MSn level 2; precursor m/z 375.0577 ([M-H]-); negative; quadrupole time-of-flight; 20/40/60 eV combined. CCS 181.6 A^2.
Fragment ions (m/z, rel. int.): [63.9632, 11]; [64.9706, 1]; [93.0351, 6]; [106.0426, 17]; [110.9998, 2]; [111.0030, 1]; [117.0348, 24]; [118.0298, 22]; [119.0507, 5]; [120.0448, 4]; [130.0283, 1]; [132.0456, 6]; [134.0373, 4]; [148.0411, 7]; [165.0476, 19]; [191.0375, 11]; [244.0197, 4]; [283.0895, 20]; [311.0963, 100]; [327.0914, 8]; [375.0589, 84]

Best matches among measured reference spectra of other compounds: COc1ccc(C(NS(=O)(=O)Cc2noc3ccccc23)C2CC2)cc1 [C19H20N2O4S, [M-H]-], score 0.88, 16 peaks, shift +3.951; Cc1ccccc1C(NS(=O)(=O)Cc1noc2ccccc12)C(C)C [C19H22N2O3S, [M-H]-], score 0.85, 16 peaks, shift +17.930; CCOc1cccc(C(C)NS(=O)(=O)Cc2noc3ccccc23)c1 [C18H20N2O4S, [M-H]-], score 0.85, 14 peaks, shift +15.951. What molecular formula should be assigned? C18H17ClN2O3S. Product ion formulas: 165.0476 C10H10Cl-; 118.0298 C7H4NO-; 117.0348 C8H5O-. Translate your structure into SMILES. C1CC1C(NS(=O)(=O)Cc1noc2ccccc12)c1ccc(Cl)cc1.
